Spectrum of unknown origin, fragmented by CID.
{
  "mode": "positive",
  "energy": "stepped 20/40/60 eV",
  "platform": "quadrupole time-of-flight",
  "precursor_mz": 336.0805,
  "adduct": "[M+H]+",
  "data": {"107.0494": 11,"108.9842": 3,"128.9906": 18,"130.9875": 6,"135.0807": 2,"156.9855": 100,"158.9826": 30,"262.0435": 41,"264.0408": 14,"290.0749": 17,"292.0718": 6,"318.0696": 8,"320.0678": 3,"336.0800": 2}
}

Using [M+H]+, the arithmetic 336.0805 - 1.0073 gives 335.0732 Da for M.
Of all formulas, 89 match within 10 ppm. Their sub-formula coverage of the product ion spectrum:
C13H16F2NO5P -0.6 ppm, 77%
C12H12F3N3O5 +1.0 ppm, 92%
C10H14F5N3O2S +1.6 ppm, 81%
C17H15ClFNO3 +2.3 ppm, 97%
C16H15FNO4P +2.8 ppm, 99%
In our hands C17H15ClFNO3 and C16H15FNO4P covered the product ions equally; we went with C17H15ClFNO3 (+2.3 ppm, RDBE 10).
Main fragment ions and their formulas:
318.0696 C17H14ClFNO2+, loss of water (H2O)
290.0749 C16H14ClFNO+, loss of formic acid (or H2O + CO) (CH2O2)
262.0435 C14H10ClFNO+, loss of C3H6O2 (methyl acetate or propionic acid)
156.9855 C7H3ClFO+, loss of C10H13NO2
128.9906 C6H3ClF+, loss of C11H13NO3
Parts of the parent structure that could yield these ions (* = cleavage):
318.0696 *C(=O)C(C)Cc1ccc(NC(=O)c2ccc(Cl)cc2F)cc1
290.0749 *C(C)Cc1ccc(NC(=O)c2ccc(Cl)cc2F)cc1
262.0435 *Cc1ccc(NC(=O)c2ccc(Cl)cc2F)cc1
156.9855 *C(=O)c1ccc(Cl)cc1F
Confirmed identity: 3-[4-(4-chloro-2-fluorobenzamido)phenyl]-2-methylpropanoic acid, C17H15ClFNO3, CC(Cc1ccc(NC(=O)c2ccc(Cl)cc2F)cc1)C(=O)O
